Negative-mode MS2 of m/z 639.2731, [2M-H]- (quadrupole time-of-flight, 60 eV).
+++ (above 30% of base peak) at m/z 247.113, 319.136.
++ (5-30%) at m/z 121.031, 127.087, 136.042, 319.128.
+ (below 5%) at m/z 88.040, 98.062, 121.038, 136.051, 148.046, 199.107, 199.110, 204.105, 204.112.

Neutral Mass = 320.1406
Formula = C13H24N2O5S
Fragments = 204.105 C9H18NO2S-, 136.042 C4H10NO2S-, 127.087 C6H11N2O-, 121.031 C4H9O2S-, 88.040 C3H6NO2-
Smiles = CCCCS(=O)(=O)N1CCC(C(=O)NCCC(=O)O)CC1
